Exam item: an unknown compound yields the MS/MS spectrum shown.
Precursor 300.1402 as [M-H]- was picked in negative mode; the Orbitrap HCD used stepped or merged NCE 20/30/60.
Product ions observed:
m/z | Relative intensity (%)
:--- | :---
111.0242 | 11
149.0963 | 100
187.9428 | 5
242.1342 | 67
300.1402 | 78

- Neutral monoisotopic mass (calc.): 301.1478
- Best-matching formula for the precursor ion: C18H19FNO2-
- Fragment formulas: 242.1342 C16H17FN-; 149.0963 C10H13O-
- The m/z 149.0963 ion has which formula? C10H13O-
- Proposed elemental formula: C18H20FNO2
- Translate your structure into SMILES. CC(C)(C)c1ccc(COC(=O)Nc2ccc(F)cc2)cc1
- What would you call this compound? 4-tert-butylbenzyl 4-fluorophenylcarbamate
